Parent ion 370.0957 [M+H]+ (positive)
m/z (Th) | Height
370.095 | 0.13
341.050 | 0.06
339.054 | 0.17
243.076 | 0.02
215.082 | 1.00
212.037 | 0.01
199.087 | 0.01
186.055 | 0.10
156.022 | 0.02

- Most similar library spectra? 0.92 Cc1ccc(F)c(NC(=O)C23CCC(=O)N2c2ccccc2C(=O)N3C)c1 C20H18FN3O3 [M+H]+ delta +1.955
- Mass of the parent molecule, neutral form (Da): 369.0880
- Formula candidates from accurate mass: C19H16ClN3O3 (+1.1 ppm), C12H19NO12 (-6.2 ppm), C20H19NO2S2 (+7.3 ppm), C13H15N5O8 (-9.9 ppm); 129 CHNOPSFCl formulas within 10 ppm
- What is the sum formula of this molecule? C19H16ClN3O3
- Identify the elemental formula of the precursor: C19H17ClN3O3+
- Assign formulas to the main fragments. 339.054 C18H12ClN2O3+, 215.082 C12H11N2O2+, 186.055 C11H8NO2+
- Neutral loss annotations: CH5N (methylamine) to 339.054
- Compute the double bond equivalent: 13
- Deduced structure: O=C1CCC2(C(=O)Nc3ccc(Cl)cc3)N(C)C(=O)c3ccccc3N12
- Which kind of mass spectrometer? Bruker timsTOF Pro 2
- CE: 20 eV
- CCS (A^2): 186.1
